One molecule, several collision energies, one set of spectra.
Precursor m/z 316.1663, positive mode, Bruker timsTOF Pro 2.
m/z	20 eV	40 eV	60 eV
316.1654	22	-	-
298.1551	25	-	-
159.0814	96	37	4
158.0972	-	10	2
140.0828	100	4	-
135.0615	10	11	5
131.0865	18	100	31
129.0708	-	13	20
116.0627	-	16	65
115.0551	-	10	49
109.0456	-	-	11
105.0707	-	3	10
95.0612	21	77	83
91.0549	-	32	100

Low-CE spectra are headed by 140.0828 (C6H10N3O+); high-CE spectra are headed by 91.0549 (C7H7+).
adduct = [M+H]+
fragments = 298.1551 C17H20N3O2+; 159.0814 C11H11O+; 158.0972 C11H12N+; 140.0828 C6H10N3O+; 131.0865 C10H11+; 129.0708 C10H9+; 116.0627 C9H8+; 115.0551 C9H7+
formula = C17H21N3O3
smiles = Cc1cccc(CC(CNC(=O)C(C)n2cccn2)C(=O)O)c1
